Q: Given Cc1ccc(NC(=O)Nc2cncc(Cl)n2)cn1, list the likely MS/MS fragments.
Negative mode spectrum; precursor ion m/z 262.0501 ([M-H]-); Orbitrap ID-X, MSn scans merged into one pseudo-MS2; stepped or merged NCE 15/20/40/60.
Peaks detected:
64.0066 (4), 65.0144 (63), 92.0253 (71, C4H2N3-), 107.0610 (3, C6H7N2-), 128.0016 (100, C4H3ClN3-)
